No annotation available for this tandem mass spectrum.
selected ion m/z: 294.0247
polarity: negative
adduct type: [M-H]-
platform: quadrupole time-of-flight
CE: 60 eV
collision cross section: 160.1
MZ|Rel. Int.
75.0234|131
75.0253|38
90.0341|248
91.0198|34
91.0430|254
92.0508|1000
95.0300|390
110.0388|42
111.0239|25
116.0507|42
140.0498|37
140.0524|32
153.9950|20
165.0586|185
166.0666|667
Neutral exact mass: 295.0315. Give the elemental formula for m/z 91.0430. C6H5N-. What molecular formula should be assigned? C13H10FNO4S. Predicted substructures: carboxylic acid; aniline nitrogen; sulfonamide; benzene ring; aryl fluoride. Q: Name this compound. 3-(2-fluorobenzenesulfonamido)benzoic acid. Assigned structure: OC(=O)c1cccc(NS(=O)(=O)c2ccccc2F)c1.
